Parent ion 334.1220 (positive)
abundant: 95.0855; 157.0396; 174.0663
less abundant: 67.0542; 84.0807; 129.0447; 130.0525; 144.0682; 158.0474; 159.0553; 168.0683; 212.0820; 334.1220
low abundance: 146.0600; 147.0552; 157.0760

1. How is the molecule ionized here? [M+H]+
2. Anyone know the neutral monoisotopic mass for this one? 333.1147
3. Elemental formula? C16H19N3O3S
4. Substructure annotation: amide, sulfone, pyridine
5. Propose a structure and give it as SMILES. S1(=O)(=O)CCC(NC(=O)c2ccnc3ccncc23)CC1(C)C
6. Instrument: Orbitrap ID-X
7. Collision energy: NCE 45%
